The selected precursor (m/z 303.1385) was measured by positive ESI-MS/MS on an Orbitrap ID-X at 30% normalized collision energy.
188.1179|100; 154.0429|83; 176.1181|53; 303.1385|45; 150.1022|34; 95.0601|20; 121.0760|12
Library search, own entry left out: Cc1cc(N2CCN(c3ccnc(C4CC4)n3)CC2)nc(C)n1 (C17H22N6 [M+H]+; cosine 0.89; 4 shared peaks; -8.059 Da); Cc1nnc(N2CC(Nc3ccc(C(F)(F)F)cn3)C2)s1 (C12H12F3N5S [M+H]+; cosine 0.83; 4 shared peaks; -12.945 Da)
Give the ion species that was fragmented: [M+H]+
Monoisotopic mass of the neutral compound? 302.1314
Formula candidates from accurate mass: C14H18N6S (-0.5 ppm), C21H18O2 (+1.8 ppm), C11H16F2N6O2 (+3.1 ppm), C9H22N2O9 (-4.3 ppm); 19 CHNOPSFCl formulas within 5 ppm
Top-ranked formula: C14H18N6S
Annotate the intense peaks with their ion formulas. 188.1179 C11H14N3+; 176.1181 C10H14N3+; 154.0429 C6H8N3S+; 150.1022 C8H12N3+; 95.0601 C5H7N2+
Connectivity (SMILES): Cc1cc(NC2CN(c3nnc(C)s3)C2)nc(C2CC2)n1
